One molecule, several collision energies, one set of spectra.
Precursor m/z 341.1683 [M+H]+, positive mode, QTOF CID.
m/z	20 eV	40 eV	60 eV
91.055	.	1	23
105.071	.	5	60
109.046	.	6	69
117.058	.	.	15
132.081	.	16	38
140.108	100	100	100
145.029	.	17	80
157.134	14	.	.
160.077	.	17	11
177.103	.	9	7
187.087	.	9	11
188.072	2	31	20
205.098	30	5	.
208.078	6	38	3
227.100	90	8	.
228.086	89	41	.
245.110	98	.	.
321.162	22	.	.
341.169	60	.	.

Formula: C17H22F2N2O3
Smiles: C1CCCC1C(=O)NCCNC(=O)Cc1ccccc1OC(F)F
